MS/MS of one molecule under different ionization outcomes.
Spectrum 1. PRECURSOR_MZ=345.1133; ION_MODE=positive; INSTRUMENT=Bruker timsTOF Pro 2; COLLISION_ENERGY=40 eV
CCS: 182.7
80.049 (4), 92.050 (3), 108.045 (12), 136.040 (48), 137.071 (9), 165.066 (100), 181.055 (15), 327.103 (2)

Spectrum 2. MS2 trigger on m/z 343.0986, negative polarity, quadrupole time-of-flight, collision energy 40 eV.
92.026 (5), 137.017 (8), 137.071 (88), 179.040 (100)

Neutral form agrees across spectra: 344.1060 from 345.1133 as [M+H]+; 344.1059 from 343.0986 as [M-H]-.
Formula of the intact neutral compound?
C15H16N6O2S
Top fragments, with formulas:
from the [M+H]+ precursor, 181.055 C7H9N4S+, 165.066 C8H9N2O2+, 137.071 C7H9N2O+, 136.040 C7H6NO2+, 108.045 C6H6NO+
Assigned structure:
O=C(Nc1nc(-c2cnn(C)c2)cs1)c1c(C)c(C)nn(C)c1=O
Identified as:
2,5,6-trimethyl-N-[4-(1-methyl-1H-pyrazol-4-yl)-1,3-thiazol-2-yl]-3-oxo-2,3-dihydropyridazine-4-carboxamide
